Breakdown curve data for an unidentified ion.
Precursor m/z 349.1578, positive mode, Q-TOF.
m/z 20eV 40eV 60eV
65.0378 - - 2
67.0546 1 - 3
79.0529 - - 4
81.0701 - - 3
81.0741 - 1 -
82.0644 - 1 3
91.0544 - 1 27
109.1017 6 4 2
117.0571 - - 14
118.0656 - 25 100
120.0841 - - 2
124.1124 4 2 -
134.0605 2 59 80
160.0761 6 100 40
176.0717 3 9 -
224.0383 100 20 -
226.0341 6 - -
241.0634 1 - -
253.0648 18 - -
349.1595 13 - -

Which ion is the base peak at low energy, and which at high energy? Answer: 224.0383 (C10H10NO3S+) and 118.0656 (C8H8N+), respectively.
Question: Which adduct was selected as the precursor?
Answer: [M+H]+
Question: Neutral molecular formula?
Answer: C18H24N2O3S
Question: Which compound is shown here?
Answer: 1-acetyl-N-[2-(cyclohex-1-en-1-yl)ethyl]-2,3-dihydro-1H-indole-5-sulfonamide
Question: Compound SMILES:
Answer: c1(S(=O)(=O)NCCC2=CCCCC2)ccc2c(c1)CCN2C(C)=O
